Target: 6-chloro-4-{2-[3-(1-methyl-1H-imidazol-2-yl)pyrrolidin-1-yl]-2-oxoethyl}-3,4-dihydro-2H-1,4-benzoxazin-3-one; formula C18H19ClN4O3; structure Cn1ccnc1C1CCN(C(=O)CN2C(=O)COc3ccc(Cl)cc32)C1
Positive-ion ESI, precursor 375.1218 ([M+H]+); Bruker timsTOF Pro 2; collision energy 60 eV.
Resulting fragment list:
strong (>30%): 123.0921 [C7H11N2+] 141.0104 [C7H6ClO+] 168.0215 [C8H7ClNO+]
medium (5-30%): 77.0391 [C6H5+] 83.0609 [C4H7N2+] 95.0609 [C5H7N2+] 109.0767 [C6H9N2+] 111.0000 [C6H4Cl+] 113.0157 [C6H6Cl+] 140.0264 [C7H7ClN+] 152.1186 [C8H14N3+] 152.9986
